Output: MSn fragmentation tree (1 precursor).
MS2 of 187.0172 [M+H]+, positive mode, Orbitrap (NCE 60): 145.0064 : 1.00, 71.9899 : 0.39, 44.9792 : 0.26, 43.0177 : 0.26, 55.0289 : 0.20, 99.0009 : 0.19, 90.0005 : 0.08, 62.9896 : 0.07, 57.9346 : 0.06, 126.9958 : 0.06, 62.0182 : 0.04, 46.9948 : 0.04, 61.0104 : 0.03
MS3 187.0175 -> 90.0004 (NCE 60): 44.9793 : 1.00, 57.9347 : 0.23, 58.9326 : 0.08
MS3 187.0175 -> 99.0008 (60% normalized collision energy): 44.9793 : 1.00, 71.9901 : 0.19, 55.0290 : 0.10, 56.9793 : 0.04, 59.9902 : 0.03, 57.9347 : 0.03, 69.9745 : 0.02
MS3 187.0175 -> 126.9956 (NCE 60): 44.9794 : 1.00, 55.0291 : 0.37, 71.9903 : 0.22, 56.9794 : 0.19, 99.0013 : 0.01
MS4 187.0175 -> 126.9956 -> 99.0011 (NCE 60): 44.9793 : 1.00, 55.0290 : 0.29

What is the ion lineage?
C6H7N2O3S+ -(C3H4O3)-> C3H3N2S+
C6H7N2O3S+ -(C2H4O2)-> C4H3N2OS+ -(CO)-> C3H3N2S+
Composition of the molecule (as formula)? C6H6N2O3S
Proposed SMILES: CC(=O)Nc1nc(C(=O)O)cs1
